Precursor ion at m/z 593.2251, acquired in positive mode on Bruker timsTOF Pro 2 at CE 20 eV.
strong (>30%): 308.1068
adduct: [2M+Na]+
formula: C14H17F2NO3
fragments: 308.1068 C14H17F2NNaO3+
